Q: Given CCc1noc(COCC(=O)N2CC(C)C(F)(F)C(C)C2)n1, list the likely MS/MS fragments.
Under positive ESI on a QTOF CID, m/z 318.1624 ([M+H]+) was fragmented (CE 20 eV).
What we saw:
141.0666:33 148.0938:4[C7H12F2N+] 162.1097:8[C8H14F2N+] 169.0615:48[C7H9N2O3+] 190.1053:5[C9H14F2NO+] 220.1153:31[C10H16F2NO2+] 298.1570:9[C14H21FN3O3+] 318.1633:100[C14H22F2N3O3+]
